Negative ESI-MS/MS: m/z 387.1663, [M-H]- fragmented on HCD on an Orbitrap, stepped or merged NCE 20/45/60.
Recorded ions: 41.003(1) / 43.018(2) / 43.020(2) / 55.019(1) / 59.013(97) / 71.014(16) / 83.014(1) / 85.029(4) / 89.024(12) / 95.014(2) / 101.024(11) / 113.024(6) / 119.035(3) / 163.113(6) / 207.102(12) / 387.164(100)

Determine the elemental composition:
C18H28O9
Identify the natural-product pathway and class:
Fatty acids / Fatty acyl glycosides / Fatty acyl glycosides of mono- and disaccharides
Candidate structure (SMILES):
O=C(O)CC1CCC(=O)C1CC=CCCOC1OC(CO)C(O)C(O)C1O
